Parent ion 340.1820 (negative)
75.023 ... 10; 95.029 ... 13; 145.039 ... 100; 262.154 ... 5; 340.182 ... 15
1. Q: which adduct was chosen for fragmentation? [M-H]-
2. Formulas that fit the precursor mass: C23H23N3 (+0.2 ppm), C15H24F5N3 (+0.7 ppm), C20H24FN3O (-3.1 ppm); 15 CHNOPSFCl formulas within 5 ppm
3. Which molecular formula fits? C20H24FN3O
4. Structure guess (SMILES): CCN(CC)CCN1C(=O)c2ccccc2NC1c1cccc(F)c1
5. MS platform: Orbitrap ID-X
6. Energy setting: stepped or merged NCE 15/20/60
